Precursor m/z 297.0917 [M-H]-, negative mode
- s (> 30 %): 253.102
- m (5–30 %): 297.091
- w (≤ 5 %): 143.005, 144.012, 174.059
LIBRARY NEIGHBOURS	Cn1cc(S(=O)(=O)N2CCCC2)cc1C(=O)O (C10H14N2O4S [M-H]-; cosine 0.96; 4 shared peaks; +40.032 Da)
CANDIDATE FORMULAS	C13H18N2O4S (+0.8 ppm), C16H15ClN4 (+1.5 ppm), C13H19ClN4S (-9.8 ppm); 46 CHNOPSFCl formulas within 10 ppm
FORMULA	C13H18N2O4S
NEUTRAL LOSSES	CO2 (carbon dioxide) to 253.102
GROUPS	carboxylic acid; sulfonamide; pyrrolidine
SMILES	Cn1cc(S(=O)(=O)N2CC3CCCC3C2)cc1C(=O)O
INSTRUMENT	Bruker timsTOF Pro 2
COLLISION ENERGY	20 eV
CCS	172.4
